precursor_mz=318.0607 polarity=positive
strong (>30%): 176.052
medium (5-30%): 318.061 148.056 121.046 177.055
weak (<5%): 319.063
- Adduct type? [M+H]+
- Molecular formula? C16H12FNO3S
- Fragment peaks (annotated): 176.052 C10H7FNO+, 148.056 C9H7FN+
- Functional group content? sulfone; benzene ring; aryl fluoride
- Elucidated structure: O=S(=O)(Cc1coc(-c2ccc(F)cc2)n1)c1ccccc1
- What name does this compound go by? 4-[(benzenesulfonyl)methyl]-2-(4-fluorophenyl)-1,3-oxazole
- Instrument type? Bruker timsTOF Pro 2
- Which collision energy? 20 eV
- Collision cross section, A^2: 168.7
